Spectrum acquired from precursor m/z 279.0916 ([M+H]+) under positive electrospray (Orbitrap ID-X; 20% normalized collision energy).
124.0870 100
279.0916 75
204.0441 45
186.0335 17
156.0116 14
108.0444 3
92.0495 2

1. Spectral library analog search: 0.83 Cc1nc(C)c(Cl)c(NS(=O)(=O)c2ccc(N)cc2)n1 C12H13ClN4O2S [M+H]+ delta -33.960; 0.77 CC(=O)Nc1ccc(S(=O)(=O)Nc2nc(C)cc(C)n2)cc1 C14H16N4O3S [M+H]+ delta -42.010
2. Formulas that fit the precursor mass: C20H10N2 (-0.3 ppm), C12H14N4O2S (+2.1 ppm), C7H9F3N8O (-2.9 ppm); 19 CHNOPSFCl formulas within 5 ppm
3. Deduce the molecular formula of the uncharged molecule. C12H14N4O2S
4. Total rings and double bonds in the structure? 8
5. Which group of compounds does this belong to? Benzenesulfonamides
6. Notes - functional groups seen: aniline nitrogen, sulfonamide, benzene ring, pyrimidine
7. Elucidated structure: c1c(C)nc(C)nc1NS(=O)(=O)c1ccc(N)cc1
8. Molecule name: Sulfisomidine
